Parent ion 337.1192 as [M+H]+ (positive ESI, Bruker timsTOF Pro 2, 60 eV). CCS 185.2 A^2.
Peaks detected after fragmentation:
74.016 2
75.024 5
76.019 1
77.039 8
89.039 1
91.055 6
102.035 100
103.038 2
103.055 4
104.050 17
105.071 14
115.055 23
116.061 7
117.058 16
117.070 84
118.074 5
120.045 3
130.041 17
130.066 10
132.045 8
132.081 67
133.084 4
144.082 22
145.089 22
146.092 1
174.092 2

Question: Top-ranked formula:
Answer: C19H16N2O4
Question: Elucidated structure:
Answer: N#Cc1ccc(OCC(=O)N2CCc3ccccc3C2C(=O)O)cc1
